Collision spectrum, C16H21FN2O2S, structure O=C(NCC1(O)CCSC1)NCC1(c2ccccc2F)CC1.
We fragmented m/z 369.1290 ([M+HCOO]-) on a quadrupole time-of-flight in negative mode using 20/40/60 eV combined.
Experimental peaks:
Large [above 30% of base peak]: 158.028 [C6H8NO2S-],323.126 [C16H20FN2O2S-]
Medium [5-30%]: 132.048 [C5H10NOS-],369.129
Small [below 5%]: 104.018 [C3H6NOS-]
Ion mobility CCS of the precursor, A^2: 183.8
